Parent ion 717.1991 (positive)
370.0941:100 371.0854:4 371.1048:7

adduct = [2M+Na]+
formula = C15H17N5O3S
fragments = 370.0941 C15H17N5NaO3S+
rdbe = 10
instrument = Bruker timsTOF Pro 2
collision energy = 20 eV
ccs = 253.1
